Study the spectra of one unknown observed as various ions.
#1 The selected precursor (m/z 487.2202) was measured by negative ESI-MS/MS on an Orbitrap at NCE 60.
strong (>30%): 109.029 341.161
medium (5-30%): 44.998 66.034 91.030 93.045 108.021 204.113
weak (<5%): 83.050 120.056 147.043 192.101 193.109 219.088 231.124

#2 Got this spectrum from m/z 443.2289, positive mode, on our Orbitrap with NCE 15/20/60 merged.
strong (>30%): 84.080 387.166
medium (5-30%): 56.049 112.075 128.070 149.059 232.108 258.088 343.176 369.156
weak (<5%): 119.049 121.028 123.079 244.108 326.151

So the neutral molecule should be 442.2220 from 487.2202 as [M+HCOO]-; 442.2216 from 443.2289 as [M+H]+.
Which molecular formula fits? C23H30N4O5. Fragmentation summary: from the [M+HCOO]- precursor, 109.029 C6H5O2-; 108.021 C4H2N3O-; 93.045 C5H5N2-; 66.034 C4H4N-; 44.998 CHO2-. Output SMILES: CC(C)(C)OC(=O)N1CCCC(C(=O)Nc2cnn(CC3COc4ccccc4O3)c2)C1.
